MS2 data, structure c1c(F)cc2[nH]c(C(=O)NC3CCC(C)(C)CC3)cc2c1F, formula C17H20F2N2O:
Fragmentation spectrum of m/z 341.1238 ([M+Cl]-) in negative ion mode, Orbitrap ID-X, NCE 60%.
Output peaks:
+++ (above 30% of base peak)	152.031
++ (5-30%)	305.146
+ (below 5%)	132.025
